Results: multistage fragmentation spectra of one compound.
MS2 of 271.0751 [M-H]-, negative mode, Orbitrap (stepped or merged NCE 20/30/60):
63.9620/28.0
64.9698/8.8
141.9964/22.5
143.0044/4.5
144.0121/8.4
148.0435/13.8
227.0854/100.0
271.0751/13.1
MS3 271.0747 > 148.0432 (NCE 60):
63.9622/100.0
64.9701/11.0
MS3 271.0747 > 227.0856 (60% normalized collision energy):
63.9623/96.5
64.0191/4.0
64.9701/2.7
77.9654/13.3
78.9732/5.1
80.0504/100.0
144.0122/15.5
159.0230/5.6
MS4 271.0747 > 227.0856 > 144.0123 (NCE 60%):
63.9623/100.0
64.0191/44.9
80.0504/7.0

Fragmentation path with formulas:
C11H15N2O4S- -(C6H5NO2)-> C5H10NO2S-
C11H15N2O4S- -(CO2)-> C10H15N2O2S- -(C5H9N)-> C5H6NO2S-
Question: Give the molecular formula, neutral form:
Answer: C11H16N2O4S
Question: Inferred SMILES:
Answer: Cn1cc(S(=O)(=O)N2CCCCC2)cc1C(=O)O
